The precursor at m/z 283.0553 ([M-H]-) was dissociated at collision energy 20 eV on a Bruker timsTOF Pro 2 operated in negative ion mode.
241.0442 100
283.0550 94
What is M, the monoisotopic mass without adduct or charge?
284.0619
What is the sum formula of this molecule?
C15H12N2O2S
Key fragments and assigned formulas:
241.0442 C13H9N2OS-
SMILES:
CC(=O)Nc1nc2ccc(Oc3ccccc3)cc2s1
